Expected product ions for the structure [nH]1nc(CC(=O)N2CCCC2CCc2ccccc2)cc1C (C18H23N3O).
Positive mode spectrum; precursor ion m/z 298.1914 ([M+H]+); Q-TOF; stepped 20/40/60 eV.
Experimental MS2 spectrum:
91.0547 29
95.0609 63
115.0547 4
117.0702 20
123.0558 11
131.0860 3
159.1171 2
176.1439 50
298.1921 100
